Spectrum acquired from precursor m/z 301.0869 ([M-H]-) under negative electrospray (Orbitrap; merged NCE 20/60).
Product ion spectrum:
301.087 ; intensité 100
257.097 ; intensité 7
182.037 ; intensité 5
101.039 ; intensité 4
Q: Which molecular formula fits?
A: C20H14O3
Q: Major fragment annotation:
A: 257.097 C19H13O-; 182.037 C12H6O2-; 101.039 C8H5-
Q: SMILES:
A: Cc1ccc(C(=O)c2coc3c2cc(O)c2ccccc23)cc1
